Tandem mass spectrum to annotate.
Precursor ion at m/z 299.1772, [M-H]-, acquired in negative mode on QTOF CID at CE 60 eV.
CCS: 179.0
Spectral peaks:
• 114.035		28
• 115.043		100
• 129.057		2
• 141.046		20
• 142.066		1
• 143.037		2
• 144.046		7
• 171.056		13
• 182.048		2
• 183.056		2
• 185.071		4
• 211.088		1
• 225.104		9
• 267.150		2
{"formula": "C18H24N2O2", "smiles": "CC(C)CC1(CO)CCCN1C(=O)c1ccc2cc[nH]c2c1", "name": "[1-(1H-indole-6-carbonyl)-2-(2-methylpropyl)pyrrolidin-2-yl]methanol"}
